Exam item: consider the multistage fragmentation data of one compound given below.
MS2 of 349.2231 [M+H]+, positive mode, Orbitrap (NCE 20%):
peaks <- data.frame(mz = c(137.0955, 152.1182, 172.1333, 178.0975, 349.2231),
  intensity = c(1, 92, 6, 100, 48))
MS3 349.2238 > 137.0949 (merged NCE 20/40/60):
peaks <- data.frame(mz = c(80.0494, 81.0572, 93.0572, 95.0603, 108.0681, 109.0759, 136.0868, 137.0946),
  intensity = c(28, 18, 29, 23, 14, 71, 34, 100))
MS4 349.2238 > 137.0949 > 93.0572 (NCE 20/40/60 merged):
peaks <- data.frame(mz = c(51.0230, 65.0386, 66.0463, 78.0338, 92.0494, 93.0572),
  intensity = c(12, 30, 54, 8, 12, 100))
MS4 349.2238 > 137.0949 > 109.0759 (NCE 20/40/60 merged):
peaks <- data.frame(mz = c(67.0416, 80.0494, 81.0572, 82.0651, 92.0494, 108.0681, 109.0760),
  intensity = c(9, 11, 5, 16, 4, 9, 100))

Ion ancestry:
C18H29N4O3+ -(C11H18NO3)-> C7H11N3+ -(CH4N2)-> C6H7N+
C18H29N4O3+ -(C11H18NO3)-> C7H11N3+ -(CH2N)-> C6H9N2+
1. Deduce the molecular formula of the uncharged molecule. C18H28N4O3
2. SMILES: Cc1ccc(NC(=O)NC(C)C2CC(C(=O)O)C2(C)C)c(N(C)C)n1
